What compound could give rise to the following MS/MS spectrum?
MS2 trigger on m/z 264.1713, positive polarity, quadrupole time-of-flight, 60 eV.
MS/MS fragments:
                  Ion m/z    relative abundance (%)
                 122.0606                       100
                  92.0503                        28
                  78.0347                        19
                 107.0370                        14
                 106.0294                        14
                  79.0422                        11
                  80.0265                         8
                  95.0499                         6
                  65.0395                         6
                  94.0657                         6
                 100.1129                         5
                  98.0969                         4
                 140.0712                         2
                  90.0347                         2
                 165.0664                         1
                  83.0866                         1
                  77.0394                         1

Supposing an [M+H]+ ion, M works out to 264.1713 - 1.0073 = 263.1640 Da.
Within 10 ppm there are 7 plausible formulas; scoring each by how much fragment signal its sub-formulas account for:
C14H21N3O2 +2.5 ppm, 83%
C9H22ClN7 +5.7 ppm, 14%
C7H18FN9O +8.3 ppm, 20%
Taking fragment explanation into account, C14H21N3O2 ranks highest (+2.5 ppm; RDBE 6).
Reading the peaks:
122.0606 C7H8NO+, loss of C7H14N2O
107.0370 C6H5NO+, loss of C8H17N2O
106.0294 C6H4NO+, loss of C8H18N2O
95.0499 C6H7O+, loss of C8H15N3O
94.0657 C6H8N+, loss of C8H14N2O2
92.0503 C6H6N+, loss of C8H16N2O2
79.0422 C5H5N+, loss of C9H17N2O2
78.0347 C5H4N+, loss of C9H18N2O2
65.0395 C5H5+, loss of C9H17N3O2
Which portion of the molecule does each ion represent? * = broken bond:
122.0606 *Cc1cc(OC)ccn1
107.0370 *c1cc(OC)ccn1
106.0294 *c1cc(OC)ccn1
94.0657 *Cc1cc(*)ccn1
Match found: C14H21N3O2 / COc1ccnc(CNC(=O)N2CCCCCC2)c1
